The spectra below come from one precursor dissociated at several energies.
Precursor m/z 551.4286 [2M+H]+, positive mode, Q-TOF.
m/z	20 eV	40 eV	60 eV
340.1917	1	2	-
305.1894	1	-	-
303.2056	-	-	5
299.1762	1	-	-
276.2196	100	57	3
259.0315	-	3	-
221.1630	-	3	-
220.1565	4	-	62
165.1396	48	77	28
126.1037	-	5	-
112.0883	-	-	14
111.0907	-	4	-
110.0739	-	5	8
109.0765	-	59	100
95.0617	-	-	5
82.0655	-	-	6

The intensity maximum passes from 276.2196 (C15H26N5+) at low energy to 109.0765 (C6H9N2+) at high energy.
Q: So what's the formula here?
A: C15H25N5
Q: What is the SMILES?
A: Cc1n[nH]cc1CNCc1c(C)nn(C(C)(C)C)c1C
